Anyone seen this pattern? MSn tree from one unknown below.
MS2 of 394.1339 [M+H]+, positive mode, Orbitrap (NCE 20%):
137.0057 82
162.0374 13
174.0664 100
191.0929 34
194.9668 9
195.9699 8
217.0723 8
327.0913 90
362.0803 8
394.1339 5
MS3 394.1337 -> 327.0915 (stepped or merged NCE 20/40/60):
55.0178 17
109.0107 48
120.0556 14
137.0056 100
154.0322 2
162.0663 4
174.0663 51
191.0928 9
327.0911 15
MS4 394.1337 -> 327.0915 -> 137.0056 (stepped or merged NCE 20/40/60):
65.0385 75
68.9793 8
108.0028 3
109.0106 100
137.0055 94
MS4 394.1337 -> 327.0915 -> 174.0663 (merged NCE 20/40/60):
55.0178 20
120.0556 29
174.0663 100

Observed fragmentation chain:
C20H20N5O2S+ -(C4H5N)-> C16H15N4O2S+ -(C9H10N4O)-> C7H5OS+
C20H20N5O2S+ -(C4H5N)-> C16H15N4O2S+ -(C7H7NOS)-> C9H8N3O+
- Candidate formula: C20H19N5O2S
- Elucidated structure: c1(-c2noc(CCNC(=O)CC(c3ccsc3)n3cccc3)n2)ccccn1
